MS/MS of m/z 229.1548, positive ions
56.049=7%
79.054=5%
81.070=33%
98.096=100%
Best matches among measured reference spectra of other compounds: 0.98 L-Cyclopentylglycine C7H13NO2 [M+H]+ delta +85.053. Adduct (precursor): [M+H]+. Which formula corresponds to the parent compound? C11H20N2O3. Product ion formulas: 98.096 C6H12N+, 81.070 C6H9+, 79.054 C6H7+, 56.049 C3H6N+. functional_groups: carboxylic acid, urea. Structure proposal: C(=O)(NC(C)C)NC1(C(=O)O)CCCCC1. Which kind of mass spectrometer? Orbitrap ID-X. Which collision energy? NCE 60.
